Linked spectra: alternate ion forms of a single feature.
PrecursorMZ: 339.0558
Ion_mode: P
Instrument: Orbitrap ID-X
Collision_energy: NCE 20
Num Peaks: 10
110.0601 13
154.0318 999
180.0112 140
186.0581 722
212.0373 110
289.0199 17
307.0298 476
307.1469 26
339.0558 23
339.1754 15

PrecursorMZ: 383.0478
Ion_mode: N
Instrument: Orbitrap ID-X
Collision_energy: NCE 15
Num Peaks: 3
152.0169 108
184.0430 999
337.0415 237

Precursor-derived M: 338.0485 from 339.0558 as [M+H]+, 338.0496 from 383.0478 as [M+HCOO]-.
Question: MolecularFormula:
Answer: C15H15ClN2O3S
Question: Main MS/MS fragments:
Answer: from the [M+H]+ precursor, 307.0298 C14H12ClN2O2S+; 212.0373 C9H10NO3S+; 186.0581 C8H12NO2S+; 180.0112 C8H6NO2S+; 154.0318 C7H8NOS+
Question: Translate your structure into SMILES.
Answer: COC(=O)c1c(NC(=O)Nc2cccc(Cl)c2)sc(C)c1C
